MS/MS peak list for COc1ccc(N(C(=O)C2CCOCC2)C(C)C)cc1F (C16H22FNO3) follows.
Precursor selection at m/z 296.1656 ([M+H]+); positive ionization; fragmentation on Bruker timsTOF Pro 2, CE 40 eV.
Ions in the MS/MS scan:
236.109	260	C13H15FNO2+
192.082	190	C11H11FNO+
153.022	191
142.067	491	C7H9FNO+
140.051	999	C7H7FNO+
127.043	357
85.065	792	C5H9O+
67.054	422	C5H7+
Collision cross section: 167.2
